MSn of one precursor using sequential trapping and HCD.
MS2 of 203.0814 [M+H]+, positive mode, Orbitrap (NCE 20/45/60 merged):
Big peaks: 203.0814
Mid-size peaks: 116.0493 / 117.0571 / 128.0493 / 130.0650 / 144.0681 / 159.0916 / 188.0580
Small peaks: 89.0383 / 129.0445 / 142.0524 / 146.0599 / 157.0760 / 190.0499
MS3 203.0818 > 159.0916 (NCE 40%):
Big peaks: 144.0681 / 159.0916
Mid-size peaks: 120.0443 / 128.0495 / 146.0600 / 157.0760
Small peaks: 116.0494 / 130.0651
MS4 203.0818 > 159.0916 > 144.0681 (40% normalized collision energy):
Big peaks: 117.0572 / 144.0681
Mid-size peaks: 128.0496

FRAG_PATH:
C11H11N2O2+ -(CO2)-> C10H11N2+ -(CH3)-> C9H8N2+
1. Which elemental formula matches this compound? C11H10N2O2
2. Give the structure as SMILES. CNc1cc(C(=O)O)c2ccccc2n1
